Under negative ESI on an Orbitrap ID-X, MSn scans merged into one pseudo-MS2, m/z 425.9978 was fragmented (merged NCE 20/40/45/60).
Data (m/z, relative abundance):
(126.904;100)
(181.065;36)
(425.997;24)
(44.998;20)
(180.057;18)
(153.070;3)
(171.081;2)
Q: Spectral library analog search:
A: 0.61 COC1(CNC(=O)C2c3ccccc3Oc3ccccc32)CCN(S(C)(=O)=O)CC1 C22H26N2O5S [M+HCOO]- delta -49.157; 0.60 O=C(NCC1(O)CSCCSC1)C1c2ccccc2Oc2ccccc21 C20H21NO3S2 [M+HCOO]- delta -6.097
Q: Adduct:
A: [M-H]-
Q: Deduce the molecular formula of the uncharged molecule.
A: C20H14INO2
Q: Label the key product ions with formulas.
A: 181.065 C13H9O-, 180.057 C13H8O-, 153.070 C12H9-, 126.904 I-
Q: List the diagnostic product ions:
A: 126.904 = iodide
Q: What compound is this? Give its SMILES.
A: O=C1c2ccccc2C(O)(c2ccccc2)N1c1ccc(I)cc1
